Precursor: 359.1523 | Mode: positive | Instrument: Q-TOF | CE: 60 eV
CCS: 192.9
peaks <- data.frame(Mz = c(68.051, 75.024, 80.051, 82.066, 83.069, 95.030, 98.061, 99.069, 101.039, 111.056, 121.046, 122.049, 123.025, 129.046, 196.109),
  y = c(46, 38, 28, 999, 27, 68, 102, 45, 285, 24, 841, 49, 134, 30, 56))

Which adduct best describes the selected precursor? [M+H]+
Mass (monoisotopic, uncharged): 358.1441
Which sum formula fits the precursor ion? C18H20FN4O3+
Interpreted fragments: 98.061 C5H8NO+; 95.030 C6H4F+; 82.066 C5H8N+; 68.051 C4H6N+
m/z 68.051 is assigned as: C4H6N+
Anyone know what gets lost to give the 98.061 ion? C13H12FN3O2
What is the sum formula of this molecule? C18H19FN4O3
RDB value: 11
What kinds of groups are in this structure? alcohol, tertiary amine, benzene ring, pyrrolidine, pyrazole, aryl fluoride
Identify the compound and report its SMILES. Cn1cc(OC2CN(Cc3ncc(-c4cccc(F)c4)o3)CC2O)cn1
